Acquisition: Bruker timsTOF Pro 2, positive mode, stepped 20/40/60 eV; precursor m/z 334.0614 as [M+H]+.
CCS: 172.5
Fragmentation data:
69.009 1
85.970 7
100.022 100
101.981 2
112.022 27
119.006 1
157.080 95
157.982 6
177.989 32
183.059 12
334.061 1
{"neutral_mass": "333.0530", "precursor_ion": "C11H14F2N5OS2+", "fragments": "183.059 C8H11N2OS+, 177.989 C4H2F2N3OS+, 157.982 C4HFN3OS+, 157.080 C7H13N2S+, 112.022 C5H6NS+", "formula": "C11H13F2N5OS2", "rdbe": "7", "smiles": "n1ccsc1CCN(CC)C(=O)Nc1nnc(C(F)F)s1"}
